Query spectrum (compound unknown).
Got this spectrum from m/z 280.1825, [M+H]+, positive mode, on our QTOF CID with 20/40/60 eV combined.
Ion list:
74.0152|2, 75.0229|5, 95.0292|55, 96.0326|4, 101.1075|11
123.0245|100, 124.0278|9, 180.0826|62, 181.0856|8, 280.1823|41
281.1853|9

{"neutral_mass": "279.1747", "formula": "C15H22FN3O", "smiles": "C(NC(=O)c1cccc(F)c1)C(C)N1CCN(C)CC1"}
